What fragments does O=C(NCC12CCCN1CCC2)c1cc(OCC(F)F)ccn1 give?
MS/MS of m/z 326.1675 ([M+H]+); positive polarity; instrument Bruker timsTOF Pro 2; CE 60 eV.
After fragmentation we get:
        m/z intensidade
    81.0704           4
    82.0656           7
    83.0729           5
    95.0861           6
    96.0811          63
   108.0812           5
   110.0967          60
   122.0969           6
   124.1124         100
   158.0412           6
CCS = 178.6
